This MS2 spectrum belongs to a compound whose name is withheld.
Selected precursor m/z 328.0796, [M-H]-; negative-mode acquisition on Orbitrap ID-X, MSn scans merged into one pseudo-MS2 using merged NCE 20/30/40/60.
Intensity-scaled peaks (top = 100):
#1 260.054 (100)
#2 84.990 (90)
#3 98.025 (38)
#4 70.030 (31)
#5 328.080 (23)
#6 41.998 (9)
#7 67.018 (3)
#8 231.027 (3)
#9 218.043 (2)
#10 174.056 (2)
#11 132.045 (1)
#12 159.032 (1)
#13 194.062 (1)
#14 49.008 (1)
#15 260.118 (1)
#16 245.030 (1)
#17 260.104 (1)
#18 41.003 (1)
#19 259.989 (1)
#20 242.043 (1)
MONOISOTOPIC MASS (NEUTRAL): 329.0875. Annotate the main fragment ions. 260.054 C11H9F3NO3-, 98.025 C4H4NO2-, 84.990 CF3O-. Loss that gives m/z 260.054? C4H4O. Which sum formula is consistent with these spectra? C15H14F3NO4. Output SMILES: CC(O)(CNC(=O)c1ccc(OC(F)(F)F)cc1)c1ccco1.
